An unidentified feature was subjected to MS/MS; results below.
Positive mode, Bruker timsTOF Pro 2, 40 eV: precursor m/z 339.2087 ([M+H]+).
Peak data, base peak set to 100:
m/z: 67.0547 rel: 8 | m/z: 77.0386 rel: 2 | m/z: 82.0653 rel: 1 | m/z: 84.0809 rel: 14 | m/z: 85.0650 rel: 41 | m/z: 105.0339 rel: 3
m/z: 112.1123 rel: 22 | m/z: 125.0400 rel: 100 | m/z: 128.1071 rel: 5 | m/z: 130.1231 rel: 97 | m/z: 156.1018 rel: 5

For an [M+H]+ ion, the uncharged species has mass 339.2087 - 1.0073 = 338.2014 Da.
We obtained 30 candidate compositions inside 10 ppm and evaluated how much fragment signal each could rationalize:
C18H27FN2O3 +2.5 ppm, 100%
C18H30N2O2S -4.1 ppm, 66%
C21H26N2O2 +5.9 ppm, 66%
Formula C18H27FN2O3 matches the most product ion signal (+2.5 ppm, 6 rings plus double bonds).
Which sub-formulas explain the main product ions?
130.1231 C7H16NO+, loss of C11H12FNO2
125.0400 C7H6FO+, loss of C11H22N2O2
112.1123 C7H14N+, loss of C11H14FNO3
85.0650 C5H9O+, loss of C13H19FN2O2
84.0809 C5H10N+, loss of C13H18FNO3
Pieces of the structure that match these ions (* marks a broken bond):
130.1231 *N(CC)CC1CCCO1
125.0400 *Cc1ccc(O*)c(F)c1
85.0650 *CC1CCCO1
Candidate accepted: CCN(CC1CCCO1)C(=O)NCc1ccc(OC(C)C)c(F)c1, C18H27FN2O3.
